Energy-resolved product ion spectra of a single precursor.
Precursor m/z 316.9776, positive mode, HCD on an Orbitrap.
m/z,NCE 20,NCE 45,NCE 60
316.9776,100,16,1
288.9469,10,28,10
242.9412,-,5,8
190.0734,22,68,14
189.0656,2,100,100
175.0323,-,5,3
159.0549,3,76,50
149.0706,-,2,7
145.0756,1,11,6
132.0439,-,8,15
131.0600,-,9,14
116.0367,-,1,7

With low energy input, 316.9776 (C10H10IN2O2+) is the prominent product ion; with high energy input, 189.0656 (C10H9N2O2+) is.
1. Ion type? [M+H]+
2. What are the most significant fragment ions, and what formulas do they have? 288.9469 C8H6IN2O2+; 190.0734 C10H10N2O2+; 189.0656 C10H9N2O2+; 159.0549 C9H7N2O+; 145.0756 C9H9N2+; 131.0600 C8H7N2+
3. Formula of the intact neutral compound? C10H9IN2O2
4. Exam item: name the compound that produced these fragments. Methyl 3-iodo-2-methyl-2H-indazole-6-carboxylate
5. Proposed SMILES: COC(=O)c1ccc2c(I)n(C)nc2c1
